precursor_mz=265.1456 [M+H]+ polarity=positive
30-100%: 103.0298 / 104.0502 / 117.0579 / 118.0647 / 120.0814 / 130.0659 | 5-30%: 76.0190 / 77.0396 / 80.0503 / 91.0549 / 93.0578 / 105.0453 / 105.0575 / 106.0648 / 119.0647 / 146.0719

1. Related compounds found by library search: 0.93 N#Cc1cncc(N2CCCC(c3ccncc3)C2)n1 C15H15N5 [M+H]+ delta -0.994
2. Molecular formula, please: C16H16N4
3. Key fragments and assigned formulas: 130.0659 C9H8N+; 120.0814 C8H10N+; 118.0647 C8H8N+; 117.0579 C8H7N+; 105.0575 C7H7N+; 104.0502 C7H6N+; 103.0298 C6H3N2+; 93.0578 C6H7N+
4. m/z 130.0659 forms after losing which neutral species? C7H9N3
5. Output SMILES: N#Cc1ccc(N2CCCC(c3ccncc3)C2)nc1
6. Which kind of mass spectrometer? Bruker timsTOF Pro 2
7. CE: 60 eV
8. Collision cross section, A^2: 170.6
